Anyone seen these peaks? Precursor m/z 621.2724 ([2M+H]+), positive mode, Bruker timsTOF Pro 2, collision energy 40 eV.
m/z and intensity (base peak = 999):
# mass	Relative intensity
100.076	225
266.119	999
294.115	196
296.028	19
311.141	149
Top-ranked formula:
C15H19FN2O4
Determine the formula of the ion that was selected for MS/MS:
C30H39F2N4O8+
Which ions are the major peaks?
266.119 C14H17FNO3+; 100.076 C5H10NO+
Anyone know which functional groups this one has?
amide; methoxy; benzene ring; pyrrolidine; aryl fluoride
Best-matching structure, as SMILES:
COC1CC(C(N)=O)N(C(=O)CCOc2ccccc2F)C1
Name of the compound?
(2S,4S)-1-[3-(2-fluorophenoxy)propanoyl]-4-methoxypyrrolidine-2-carboxamide
